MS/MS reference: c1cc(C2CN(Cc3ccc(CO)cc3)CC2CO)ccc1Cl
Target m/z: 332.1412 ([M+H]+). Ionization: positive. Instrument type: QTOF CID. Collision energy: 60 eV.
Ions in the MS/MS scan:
minor, up to 5%: m/z 156.0813	125.0165	79.0548
intermediate, 5 to 30%: m/z 121.0655	103.0549
dominant, over 30%: m/z 93.0707	91.0549	77.0394
